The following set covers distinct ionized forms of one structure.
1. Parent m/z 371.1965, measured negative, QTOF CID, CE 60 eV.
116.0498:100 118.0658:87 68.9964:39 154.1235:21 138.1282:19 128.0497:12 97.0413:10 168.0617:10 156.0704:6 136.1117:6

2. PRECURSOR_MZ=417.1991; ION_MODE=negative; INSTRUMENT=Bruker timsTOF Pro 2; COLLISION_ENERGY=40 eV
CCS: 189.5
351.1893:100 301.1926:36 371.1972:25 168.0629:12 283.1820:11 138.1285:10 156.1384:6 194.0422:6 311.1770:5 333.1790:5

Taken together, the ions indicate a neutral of 372.2038 from 371.1965 as [M-H]-; 372.2009 from 417.1991 as [M+HCOO]-.
Molecular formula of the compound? C19H27F3N2O2
Which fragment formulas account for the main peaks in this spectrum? from the [M+HCOO]- precursor, 371.1972 C19H26F3N2O2-, 351.1893 C19H25F2N2O2-, 301.1926 C18H25N2O2-, 283.1820 C18H23N2O-, 168.0629 C9H8F2N-
Compound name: 4-tert-butyl-3-hydroxy-N-(1,1,1-trifluoro-3-phenylpropan-2-yl)piperidine-1-carboxamide
Give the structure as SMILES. CC(C)(C)C1CCN(C(=O)NC(Cc2ccccc2)C(F)(F)F)CC1O
